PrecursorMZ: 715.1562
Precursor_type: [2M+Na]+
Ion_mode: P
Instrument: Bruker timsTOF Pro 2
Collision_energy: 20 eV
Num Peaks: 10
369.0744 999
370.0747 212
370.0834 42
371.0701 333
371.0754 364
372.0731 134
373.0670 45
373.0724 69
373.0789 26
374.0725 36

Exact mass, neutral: 346.0851. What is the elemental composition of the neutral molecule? C15H20Cl2N2O3. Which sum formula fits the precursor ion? C30H40Cl4N4NaO6+. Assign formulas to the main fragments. 369.0744 C15H20Cl2N2NaO3+.
